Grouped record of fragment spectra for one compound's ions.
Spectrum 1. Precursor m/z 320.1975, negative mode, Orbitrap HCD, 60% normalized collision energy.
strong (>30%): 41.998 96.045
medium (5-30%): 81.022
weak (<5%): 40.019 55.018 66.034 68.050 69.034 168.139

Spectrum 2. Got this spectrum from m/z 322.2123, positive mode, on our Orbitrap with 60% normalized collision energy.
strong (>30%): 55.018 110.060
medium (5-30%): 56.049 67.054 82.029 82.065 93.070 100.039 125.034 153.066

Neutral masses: 321.2048 from 320.1975 as [M-H]-, 321.2050 from 322.2123 as [M+H]+.
Formula: C17H27N3O3
Fragments: from the [M-H]- precursor, 96.045 C5H6NO-; 68.050 C4H6N-; 41.998 CNO-
Smiles: CCn1cc(CNC(=O)CCCC2CCCCC2)c(=O)[nH]c1=O
